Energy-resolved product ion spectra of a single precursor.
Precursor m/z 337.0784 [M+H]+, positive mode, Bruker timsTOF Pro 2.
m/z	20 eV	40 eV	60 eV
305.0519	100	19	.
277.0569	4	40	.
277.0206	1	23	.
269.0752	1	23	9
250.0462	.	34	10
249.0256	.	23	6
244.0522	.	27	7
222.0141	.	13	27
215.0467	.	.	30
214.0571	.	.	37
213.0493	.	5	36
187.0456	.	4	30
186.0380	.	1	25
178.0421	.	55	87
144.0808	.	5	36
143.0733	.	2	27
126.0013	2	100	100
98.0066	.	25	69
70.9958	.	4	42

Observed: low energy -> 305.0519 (C15H14ClN2OS+) base peak; high energy -> 126.0013 (C5H4NOS+) base peak.
{"fragments": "305.0519 C15H14ClN2OS+, 277.0569 C14H14ClN2S+, 277.0206 C13H10ClN2OS+, 249.0256 C12H10ClN2S+, 178.0421 C10H9ClN+, 144.0808 C10H10N+, 143.0733 C10H9N+, 126.0013 C5H4NOS+", "formula": "C16H17ClN2O2S", "smiles": "COCc1ncsc1C(=O)N1CCCc2cc(Cl)cc(C)c21", "name": "6-chloro-1-[4-(methoxymethyl)-1,3-thiazole-5-carbonyl]-8-methyl-1,2,3,4-tetrahydroquinoline"}
